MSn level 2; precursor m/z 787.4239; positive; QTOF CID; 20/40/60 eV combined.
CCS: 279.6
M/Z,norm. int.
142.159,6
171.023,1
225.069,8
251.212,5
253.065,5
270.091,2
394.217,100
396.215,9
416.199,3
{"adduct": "[2M+H]+", "formula": "C20H31N3O3S", "smiles": "C1(C(C)(C)CC)CCCN1C(=O)C1CCN(S(=O)(=O)c2cccnc2)CC1"}
